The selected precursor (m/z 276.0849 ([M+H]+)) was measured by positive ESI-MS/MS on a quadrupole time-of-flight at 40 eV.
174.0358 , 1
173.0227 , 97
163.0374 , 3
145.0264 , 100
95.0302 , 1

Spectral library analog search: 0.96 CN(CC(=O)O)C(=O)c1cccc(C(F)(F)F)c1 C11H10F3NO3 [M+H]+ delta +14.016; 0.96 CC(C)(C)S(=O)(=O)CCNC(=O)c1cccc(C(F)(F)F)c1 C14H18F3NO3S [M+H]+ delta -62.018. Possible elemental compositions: C7H18FN3O3S2 (+1.0 ppm), C7H16ClF2N5S (-2.5 ppm), C12H12F3NO3 (+2.5 ppm), C10H9N7O3 (+3.4 ppm), C12H15F2NO2S (-5.6 ppm); 31 CHNOPSFCl formulas within 10 ppm. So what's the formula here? C12H12F3NO3. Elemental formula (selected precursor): C12H13F3NO3+. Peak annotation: 173.0227 C10H5O3+, 145.0264 C7H4F3+. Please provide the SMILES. CC(C(=O)O)N(C)C(=O)c1ccc(C(F)(F)F)cc1.
